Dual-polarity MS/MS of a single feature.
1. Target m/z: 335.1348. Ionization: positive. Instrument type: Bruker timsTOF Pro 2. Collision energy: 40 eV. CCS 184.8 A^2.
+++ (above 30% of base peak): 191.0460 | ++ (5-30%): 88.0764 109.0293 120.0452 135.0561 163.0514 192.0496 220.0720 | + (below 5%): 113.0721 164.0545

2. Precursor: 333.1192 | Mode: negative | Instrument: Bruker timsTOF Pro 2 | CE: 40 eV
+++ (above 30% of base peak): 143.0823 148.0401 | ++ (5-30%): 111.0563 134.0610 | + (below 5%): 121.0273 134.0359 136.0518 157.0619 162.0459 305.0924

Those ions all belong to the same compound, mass 334.1275 from 335.1348 as [M+H]+; 334.1265 from 333.1192 as [M-H]-.
Formula: C15H18N4O5
Fragments: from the [M+H]+ precursor, 220.0720 C10H10N3O3+; 191.0460 C9H7N2O3+; 135.0561 C7H7N2O+; 120.0452 C7H6NO+; 109.0293 C6H5O2+
Name: 3-(2-methoxyethyl)-N-[5-(2-methylfuran-3-yl)-1,2-oxazol-3-yl]-4-oxoimidazolidine-1-carboxamide
Smiles: COCCN1CN(C(=O)Nc2cc(-c3ccoc3C)on2)CC1=O
